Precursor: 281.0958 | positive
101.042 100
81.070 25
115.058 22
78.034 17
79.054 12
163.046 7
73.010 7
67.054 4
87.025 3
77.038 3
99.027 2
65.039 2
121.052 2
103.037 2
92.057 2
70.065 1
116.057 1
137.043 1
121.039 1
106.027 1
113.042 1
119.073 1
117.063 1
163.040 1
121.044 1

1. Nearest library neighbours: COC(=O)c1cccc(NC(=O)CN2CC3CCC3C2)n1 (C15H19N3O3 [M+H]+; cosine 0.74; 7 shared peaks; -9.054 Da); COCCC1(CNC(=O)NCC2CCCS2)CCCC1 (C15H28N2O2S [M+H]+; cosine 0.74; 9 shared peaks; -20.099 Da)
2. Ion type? [M+H]+
3. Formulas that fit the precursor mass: C21H12O (-1.0 ppm), C13H16N2O3S (+1.3 ppm), C12H21ClO3S (-5.2 ppm), C13H16F4S (-8.4 ppm), C13H13FN2O4 (+9.2 ppm); 34 CHNOPSFCl formulas within 10 ppm
4. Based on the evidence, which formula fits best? C13H16N2O3S
5. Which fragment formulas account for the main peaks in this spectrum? 115.058 C6H11S+, 101.042 C5H9S+, 81.070 C6H9+
6. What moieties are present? carboxylic acid, amide, thioether, pyridine
7. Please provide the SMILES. CC1(CNC(=O)c2ccc(C(=O)O)nc2)CCCS1
8. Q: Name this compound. 5-{[(2-methylthiolan-2-yl)methyl]carbamoyl}pyridine-2-carboxylic acid
9. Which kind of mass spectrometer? Bruker timsTOF Pro 2
10. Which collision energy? 60 eV
11. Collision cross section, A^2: 170.6
